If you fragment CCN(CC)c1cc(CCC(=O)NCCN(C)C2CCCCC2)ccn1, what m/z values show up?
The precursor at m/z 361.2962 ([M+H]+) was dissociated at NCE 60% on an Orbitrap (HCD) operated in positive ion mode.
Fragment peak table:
55.0539:5 58.0648:8 72.0439:3 83.0851:2 121.0756:3 134.0834:2 148.0990:4 149.1069:45 164.1303:3 176.1178:6 177.1019:7 177.1381:100 204.1490:4 205.1331:11 220.1439:21 248.1751:42 262.1908:5
